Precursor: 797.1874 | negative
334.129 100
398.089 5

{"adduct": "[2M-H]-", "formula": "C16H16F3N5O2S", "instrument": "Bruker timsTOF Pro 2", "collision_energy": "20 eV", "ccs": "241.9"}
